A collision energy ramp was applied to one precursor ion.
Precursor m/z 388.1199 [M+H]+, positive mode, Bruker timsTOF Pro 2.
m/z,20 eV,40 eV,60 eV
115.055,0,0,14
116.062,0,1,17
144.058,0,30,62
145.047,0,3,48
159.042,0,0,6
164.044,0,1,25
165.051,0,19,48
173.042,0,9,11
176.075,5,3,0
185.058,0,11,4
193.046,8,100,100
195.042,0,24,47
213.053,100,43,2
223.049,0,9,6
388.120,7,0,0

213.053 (C11H8F3O+) is most intense at low collision energy but is overtaken by 193.046 (C11H7F2O+) at high collision energy.
fragments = 213.053 C11H8F3O+; 195.042 C11H6F3+; 193.046 C11H7F2O+; 185.058 C10H8F3+; 165.051 C10H7F2+; 116.062 C9H8+
formula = C18H20F3NO3S
smiles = c1(C(F)(F)F)ccccc1C1CC1C(=O)N(C1CC1)C1CCS(=O)(=O)C1
